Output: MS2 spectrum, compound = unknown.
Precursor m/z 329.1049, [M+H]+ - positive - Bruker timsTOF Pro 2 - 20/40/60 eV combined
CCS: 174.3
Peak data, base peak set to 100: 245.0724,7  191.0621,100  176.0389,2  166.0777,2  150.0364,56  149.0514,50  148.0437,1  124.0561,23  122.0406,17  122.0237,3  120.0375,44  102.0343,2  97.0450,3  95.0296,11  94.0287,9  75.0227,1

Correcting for [M+H]+, the parent compound comes out at 329.1049 - 1.0073 = 328.0976 Da.
The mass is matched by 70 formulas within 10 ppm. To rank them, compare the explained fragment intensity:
C9H13FN10OS -0.7 ppm, 100%
C16H13FN4O3 +1.4 ppm, 100%
C14H18FN2O4P -3.7 ppm, 100%
C9H10F2N10O2 +6.1 ppm, 100%
Candidates C16H13FN4O3 and C9H10F2N10O2 explain the spectrum equally; C16H13FN4O3 is correct (+1.4 ppm, RDBE 12).
Breaking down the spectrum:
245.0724 C13H10FN2O2+, loss of C3H4N2O
191.0621 C10H8FN2O+, loss of C6H6N2O2
150.0364 C8H5FNO+, loss of C8H9N3O2
149.0514 C8H6FN2+, loss of C8H8N2O3
124.0561 C7H7FN+, loss of C9H7N3O3
122.0406 C7H5FN+, loss of C9H9N3O3
97.0450 C6H6F+, loss of C10H8N4O3
95.0296 C6H4F+, loss of C10H10N4O3
94.0287 C5H4NO+, loss of C11H10FN3O2
Cleavage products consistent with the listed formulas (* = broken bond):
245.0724 *C(NC(=O)c1ncccc1O)c1ccccc1F
191.0621 *C(c1noc(C)n1)c1ccccc1F
150.0364 *C(=O)NC(*)c1ccccc1F
124.0561 *NC(*)c1ccccc1F
Pretty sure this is Cc1nc(C(NC(=O)c2ncccc2O)c2ccccc2F)no1 - formula checks out as C16H13FN4O3.
